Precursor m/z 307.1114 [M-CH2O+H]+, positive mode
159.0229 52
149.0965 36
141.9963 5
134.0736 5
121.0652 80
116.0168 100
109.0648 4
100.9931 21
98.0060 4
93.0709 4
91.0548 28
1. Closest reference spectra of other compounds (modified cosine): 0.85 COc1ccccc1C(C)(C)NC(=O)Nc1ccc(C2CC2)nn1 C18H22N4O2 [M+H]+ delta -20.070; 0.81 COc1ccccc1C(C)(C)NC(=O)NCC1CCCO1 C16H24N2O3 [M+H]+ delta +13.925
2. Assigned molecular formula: C16H20N2O4S
3. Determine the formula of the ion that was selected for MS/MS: C15H19N2O3S+
4. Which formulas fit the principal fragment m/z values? 149.0965 C10H13O+, 121.0652 C8H9O+, 116.0168 C4H6NOS+, 100.9931 C3H3NOS+, 91.0548 C7H7+
5. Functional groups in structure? carboxylic acid, amide, thioether, benzene ring
6. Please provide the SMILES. N(C(=O)C1CSCN1C(C)=O)C(c1ccccc1)C(C)C(=O)O
7. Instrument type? Bruker timsTOF Pro 2
8. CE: 40 eV
9. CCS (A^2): 240.9
